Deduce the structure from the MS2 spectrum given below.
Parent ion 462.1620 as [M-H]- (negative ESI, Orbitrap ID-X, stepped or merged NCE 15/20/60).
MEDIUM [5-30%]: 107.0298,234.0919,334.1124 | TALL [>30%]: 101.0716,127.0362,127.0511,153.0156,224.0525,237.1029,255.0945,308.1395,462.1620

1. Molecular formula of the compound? C26H23F2N3O3
2. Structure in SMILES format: CC(NC(=O)Cc1cc(F)cc(F)c1)C(=O)NC1C(=O)N(C)c2ccccc2-c2ccccc21
